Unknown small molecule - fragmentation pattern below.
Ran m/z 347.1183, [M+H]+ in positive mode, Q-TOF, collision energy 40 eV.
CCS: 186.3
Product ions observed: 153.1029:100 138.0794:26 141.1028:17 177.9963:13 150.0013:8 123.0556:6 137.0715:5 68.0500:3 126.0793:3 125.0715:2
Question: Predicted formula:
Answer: C16H18N4O3S
Question: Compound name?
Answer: N-[(3-ethyl-5-methoxy-1-methyl-1H-pyrazol-4-yl)methyl]-2-(furan-2-yl)-1,3-thiazole-5-carboxamide
Question: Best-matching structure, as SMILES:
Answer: CCc1nn(C)c(OC)c1CNC(=O)c1cnc(-c2ccco2)s1
